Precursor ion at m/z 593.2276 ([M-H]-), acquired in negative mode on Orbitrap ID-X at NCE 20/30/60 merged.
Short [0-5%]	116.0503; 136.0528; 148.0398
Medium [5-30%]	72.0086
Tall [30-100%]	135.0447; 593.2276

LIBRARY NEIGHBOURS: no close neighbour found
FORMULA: C35H34N2O7
PRECURSOR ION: C35H33N2O7-
CLASS: Amino acids, peptides, and analogues
SMILES: Cc1cc(CNC(CO)C(=O)O)c(OCc2cccc(C#N)c2)cc1OCc1cccc(-c2ccc3c(c2)OCCO3)c1C
